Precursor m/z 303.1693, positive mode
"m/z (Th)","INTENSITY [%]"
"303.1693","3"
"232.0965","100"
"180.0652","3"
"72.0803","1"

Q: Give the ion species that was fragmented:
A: [M+H]+
Q: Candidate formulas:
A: C12H23ClN6O (-0.5 ppm), C14H26ClF3O (-1.3 ppm), C17H25ClF2 (+2.4 ppm), C17H22N2O3 (-3.4 ppm), C9H24ClFN6O2 (-4.3 ppm); 12 CHNOPSFCl formulas within 5 ppm
Q: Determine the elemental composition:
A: C17H22N2O3
Q: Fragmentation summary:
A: 232.0965 C13H14NO3+
Q: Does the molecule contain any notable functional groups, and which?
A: methoxy; tertiary amine; benzene ring; pyridine; pyrrolidine
Q: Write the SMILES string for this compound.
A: COc1ccc(OC)c2c(=O)c(CN3CCCC3)c(C)[nH]c12
Q: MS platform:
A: Orbitrap ID-X
Q: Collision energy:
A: 20% (normalized)
